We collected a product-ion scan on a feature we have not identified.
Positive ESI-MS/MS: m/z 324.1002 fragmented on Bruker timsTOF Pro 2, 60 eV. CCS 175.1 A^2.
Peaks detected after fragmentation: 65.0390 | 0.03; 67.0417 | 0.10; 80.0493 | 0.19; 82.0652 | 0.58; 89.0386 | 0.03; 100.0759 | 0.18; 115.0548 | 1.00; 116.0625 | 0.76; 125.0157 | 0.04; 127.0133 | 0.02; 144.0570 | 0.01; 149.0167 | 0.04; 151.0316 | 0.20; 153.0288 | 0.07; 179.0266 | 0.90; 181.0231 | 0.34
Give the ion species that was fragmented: [M+H]+. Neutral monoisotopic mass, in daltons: 323.0924. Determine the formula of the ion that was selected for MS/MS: C16H19ClNO4+. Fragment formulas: 179.0266 C10H8ClO+, 151.0316 C9H8Cl+, 116.0625 C9H8+, 115.0548 C9H7+, 100.0759 C5H10NO+, 82.0652 C5H8N+, 80.0493 C5H6N+, 67.0417 C4H5N+. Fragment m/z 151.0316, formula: C9H8Cl+. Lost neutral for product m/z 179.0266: C6H11NO3. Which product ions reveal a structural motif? 125.0157 = chlorobenzyl. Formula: C16H18ClNO4. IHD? 8. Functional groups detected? amide, alcohol, benzene ring, piperidine, furan, aryl chloride. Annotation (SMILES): Clc1ccc2c(CC(=O)N3CC(O)CC(O)C3)coc2c1C.
